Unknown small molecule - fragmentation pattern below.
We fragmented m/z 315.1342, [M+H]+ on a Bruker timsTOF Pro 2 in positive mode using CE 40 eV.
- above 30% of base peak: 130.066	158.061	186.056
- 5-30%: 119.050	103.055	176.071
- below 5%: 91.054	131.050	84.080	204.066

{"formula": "C17H18N2O4", "smiles": "Cc1ccc(-c2ocnc2C(=O)N2CCC(C)(C(=O)O)C2)cc1"}
